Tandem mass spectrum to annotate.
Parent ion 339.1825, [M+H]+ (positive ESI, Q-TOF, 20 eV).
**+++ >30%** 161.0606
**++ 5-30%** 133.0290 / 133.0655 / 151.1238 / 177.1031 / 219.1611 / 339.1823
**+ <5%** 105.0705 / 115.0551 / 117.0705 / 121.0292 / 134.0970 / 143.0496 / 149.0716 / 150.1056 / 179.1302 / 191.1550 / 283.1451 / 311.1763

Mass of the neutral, [M+H]+ basis: 339.1825 - 1.0073 = 338.1752 Da
37 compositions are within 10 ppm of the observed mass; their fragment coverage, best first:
C19H22N4O2 +2.8 ppm, 99%
C16H23FN4O3 -0.6 ppm, 95%
C16H26N4O2S -7.2 ppm, 95%
C17H27N2O3P -2.1 ppm, 90%
Given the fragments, C19H22N4O2 is the most plausible formula (+2.8 ppm; RDBE 11).
Fragment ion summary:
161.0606 C10H9O2+, loss of C9H14N4
133.0655 C9H9O+, loss of C10H14N4O
133.0290 C8H5O2+, loss of C11H18N4
105.0705 C8H9+, loss of C11H14N4O2
Q: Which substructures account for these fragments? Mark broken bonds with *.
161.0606 *C(=O)c1ccccc1OCC=C
133.0655 *c1ccccc1OCC=C
133.0290 *COc1ccccc1C(*)=O
Hit: 4-cyclopropyl-1-{1-[2-(prop-2-en-1-yloxy)benzoyl]pyrrolidin-3-yl}-1H-1,2,3-triazole, C19H22N4O2, C=CCOc1ccccc1C(=O)N1CCC(n2cc(C3CC3)nn2)C1
